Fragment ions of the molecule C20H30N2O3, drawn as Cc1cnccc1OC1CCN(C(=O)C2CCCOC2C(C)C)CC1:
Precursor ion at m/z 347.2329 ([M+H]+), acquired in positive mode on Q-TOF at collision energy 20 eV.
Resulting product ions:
**+++ above 30% of base peak** 84.0819 [C5H10N+], 110.0609 [C6H8NO+], 238.1807 [C14H24NO2+], 347.2333 [C20H31N2O3+]
**++ 5-30%** 112.0765 [C6H10NO+], 127.1126 [C8H15O+], 155.1074 [C9H15O2+], 264.1601
CCS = 197.7
